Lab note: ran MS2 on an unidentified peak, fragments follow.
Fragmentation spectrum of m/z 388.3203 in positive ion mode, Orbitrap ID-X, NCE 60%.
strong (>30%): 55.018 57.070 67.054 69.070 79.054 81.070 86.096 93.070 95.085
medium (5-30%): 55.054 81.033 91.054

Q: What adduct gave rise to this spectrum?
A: [M+H-H2O]+
Q: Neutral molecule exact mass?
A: 405.3243
Q: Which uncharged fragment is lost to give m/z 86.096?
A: C20H30O2
Q: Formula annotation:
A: C25H43NO3
Q: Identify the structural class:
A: Piperidines / N-acylpiperidines
Q: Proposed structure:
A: CCCCCC=CC(CCCCCCCC=CC=CC(=O)N1CCCCC1)OO
